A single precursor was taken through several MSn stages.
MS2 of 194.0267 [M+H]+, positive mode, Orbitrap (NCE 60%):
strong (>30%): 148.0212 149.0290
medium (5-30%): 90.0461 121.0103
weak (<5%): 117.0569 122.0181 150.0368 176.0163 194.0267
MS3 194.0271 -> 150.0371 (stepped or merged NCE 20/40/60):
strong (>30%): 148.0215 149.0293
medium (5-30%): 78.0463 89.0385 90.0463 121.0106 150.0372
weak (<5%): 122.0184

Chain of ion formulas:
C9H8NO2S+ -(CO2)-> C8H8NS+
Formula: C9H7NO2S
Smiles: O=C(O)Cc1ccc2ncsc2c1
